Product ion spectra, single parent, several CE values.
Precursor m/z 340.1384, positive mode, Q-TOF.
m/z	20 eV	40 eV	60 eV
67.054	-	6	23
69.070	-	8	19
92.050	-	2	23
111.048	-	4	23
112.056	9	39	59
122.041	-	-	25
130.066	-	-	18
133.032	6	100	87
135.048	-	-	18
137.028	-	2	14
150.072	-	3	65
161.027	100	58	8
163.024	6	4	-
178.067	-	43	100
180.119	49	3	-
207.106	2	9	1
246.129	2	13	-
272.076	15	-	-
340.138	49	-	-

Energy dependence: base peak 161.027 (C6H9O3S+) at low CE -> 178.067 (C10H9FNO+) at high CE.
Question: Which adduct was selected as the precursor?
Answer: [M+H]+
Question: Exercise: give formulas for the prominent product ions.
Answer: 272.076 C12H15FNO3S+; 246.129 C15H17FNO+; 180.119 C11H15FN+; 178.067 C10H9FNO+; 161.027 C6H9O3S+; 150.072 C9H9FN+; 135.048 C5H11O2S+; 133.032 C5H9O2S+
Question: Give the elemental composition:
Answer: C17H22FNO3S
Question: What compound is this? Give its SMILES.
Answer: O=C(CC1CCS(=O)(=O)C1)N(c1ccccc1F)C1CCCC1
Question: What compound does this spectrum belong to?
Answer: N-cyclopentyl-2-(1,1-dioxo-1lambda6-thiolan-3-yl)-N-(2-fluorophenyl)acetamide
